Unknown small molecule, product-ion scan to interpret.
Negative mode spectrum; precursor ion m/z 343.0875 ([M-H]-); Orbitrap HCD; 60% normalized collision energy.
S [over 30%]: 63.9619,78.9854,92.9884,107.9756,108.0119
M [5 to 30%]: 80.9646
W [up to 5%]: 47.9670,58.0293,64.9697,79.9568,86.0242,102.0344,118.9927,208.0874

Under [M-H]-, neutral M equals 343.0875 + 1.0073 = 344.0948 Da.
5 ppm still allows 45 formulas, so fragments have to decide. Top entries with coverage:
C16H16N4O3S +1.4 ppm, 100%
C13H17FN4O4S -2.0 ppm, 100%
C14H21N2O4PS -3.5 ppm, 100%
Candidate C16H16N4O3S preferred (+1.4 ppm, RDBE 11); candidates such as C13H17FN4O4S achieve the same coverage only with more heteroatom kinds.
Here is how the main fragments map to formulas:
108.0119 C2H6NO2S-, loss of C14H9N3O
92.9884 CH3NO2S-, loss of C15H12N3O
78.9854 CH3O2S-, loss of C15H12N4O
63.9619 O2S-, loss of C16H15N4O
47.9670 OS-, loss of C16H15N4O2
Best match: CNS(=O)(=O)CC(=O)Nc1ccc(-n2ncc3ccccc32)cc1 [C16H16N4O3S]
